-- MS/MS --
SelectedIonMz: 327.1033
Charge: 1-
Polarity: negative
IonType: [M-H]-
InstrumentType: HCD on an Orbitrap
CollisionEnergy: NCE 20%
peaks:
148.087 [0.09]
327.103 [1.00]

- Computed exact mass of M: 328.1106
- Formula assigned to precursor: C15H15N6OS-
- Elemental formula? C15H16N6OS
- What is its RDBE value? 11
- Anyone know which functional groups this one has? furan, pyrazole
- Enter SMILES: C(c1cc(-c2nn3c(-c4ccoc4C)nnc3s2)n[nH]1)C(C)C
- Identify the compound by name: 6-(3-isobutyl-1H-pyrazol-5-yl)-3-(2-methyl-3-furyl)[1,2,4]triazolo[3,4-b][1,3,4]thiadiazole
